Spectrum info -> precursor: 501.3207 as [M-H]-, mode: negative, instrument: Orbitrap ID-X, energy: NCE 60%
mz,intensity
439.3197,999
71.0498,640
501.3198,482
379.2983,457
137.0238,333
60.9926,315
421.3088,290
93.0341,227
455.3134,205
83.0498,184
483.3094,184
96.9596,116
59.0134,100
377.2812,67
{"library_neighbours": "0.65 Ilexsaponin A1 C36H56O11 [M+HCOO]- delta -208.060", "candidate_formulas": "C23H49ClF2N4OS (-0.8 ppm), C30H46O6 (-2.9 ppm), C23H46ClF3N4O2 (+3.7 ppm); 51 CHNOPSFCl formulas within 5 ppm", "formula": "C30H46O6", "diagnostic_ions": "59.0134 = acetate or sugar cross-ring ion", "np_class": "Terpenoids; Triterpenoids; Ursane and Taraxastane triterpenoids", "name": "Ilexgenin A", "smiles": "CC1CCC2(C(=O)O)CCC3(C)C(=CCC4C5(C)CCC(O)C(C)(C(=O)O)C5CCC43C)C2C1(C)O", "reported_from": "Ilex rotunda, Ilex pubescens, Ilex macropoda"}
